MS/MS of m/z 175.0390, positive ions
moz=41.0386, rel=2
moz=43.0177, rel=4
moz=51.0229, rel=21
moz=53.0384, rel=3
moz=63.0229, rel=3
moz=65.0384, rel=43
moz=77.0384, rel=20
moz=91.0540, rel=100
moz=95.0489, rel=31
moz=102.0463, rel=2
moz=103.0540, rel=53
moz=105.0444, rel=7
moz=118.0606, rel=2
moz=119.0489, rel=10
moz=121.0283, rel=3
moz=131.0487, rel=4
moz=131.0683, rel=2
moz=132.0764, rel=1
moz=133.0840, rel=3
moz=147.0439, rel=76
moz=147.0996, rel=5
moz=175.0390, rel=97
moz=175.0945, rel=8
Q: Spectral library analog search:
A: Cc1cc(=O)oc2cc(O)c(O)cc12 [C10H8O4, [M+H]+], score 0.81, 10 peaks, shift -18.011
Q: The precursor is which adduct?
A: [M+H-H2O]+
Q: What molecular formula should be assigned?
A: C10H8O4
Q: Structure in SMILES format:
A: O=C(O)c1oc2ccccc2c1CO
Q: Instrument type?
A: Orbitrap ID-X, MSn scans merged into one pseudo-MS2
Q: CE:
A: stepped or merged NCE 20/30/40/60
